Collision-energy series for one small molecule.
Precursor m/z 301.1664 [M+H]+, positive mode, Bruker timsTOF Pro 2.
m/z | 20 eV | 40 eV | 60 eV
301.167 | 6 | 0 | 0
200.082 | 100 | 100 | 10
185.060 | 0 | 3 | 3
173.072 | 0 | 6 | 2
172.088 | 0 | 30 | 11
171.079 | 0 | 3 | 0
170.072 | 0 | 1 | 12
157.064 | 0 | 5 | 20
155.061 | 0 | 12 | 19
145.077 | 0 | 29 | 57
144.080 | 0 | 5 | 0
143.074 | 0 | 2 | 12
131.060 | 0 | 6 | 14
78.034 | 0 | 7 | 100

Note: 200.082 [C11H10N3O+] is the top peak at low CE, replaced by 78.034 [C5H4N+] once the energy is high.
Fragments	200.082 C11H10N3O+, 172.088 C10H10N3+, 170.072 C10H8N3+, 155.061 C10H7N2+, 78.034 C5H4N+
Formula	C16H20N4O2
Smiles	CCc1c(C(=O)NCC2CCCO2)cnn1-c1ccccn1
Name	5-ethyl-N-[(oxolan-2-yl)methyl]-1-(pyridin-2-yl)-1H-pyrazole-4-carboxamide
